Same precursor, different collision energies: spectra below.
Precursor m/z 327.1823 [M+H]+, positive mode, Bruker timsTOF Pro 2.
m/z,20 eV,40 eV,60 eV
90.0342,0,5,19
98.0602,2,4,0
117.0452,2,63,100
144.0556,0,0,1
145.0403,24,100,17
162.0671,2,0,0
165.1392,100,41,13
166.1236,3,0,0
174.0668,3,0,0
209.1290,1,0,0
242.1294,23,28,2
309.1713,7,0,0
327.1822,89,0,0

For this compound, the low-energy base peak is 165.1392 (C10H17N2+) and the high-energy base peak is 117.0452 (C7H5N2+).
What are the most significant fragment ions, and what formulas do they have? 242.1294 C14H16N3O+, 165.1392 C10H17N2+, 145.0403 C8H5N2O+, 117.0452 C7H5N2+, 90.0342 C6H4N+. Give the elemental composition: C18H22N4O2. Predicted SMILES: C1CCCN(C(=O)c2cc3cccn3cn2)C1CN1CCCC1=O.
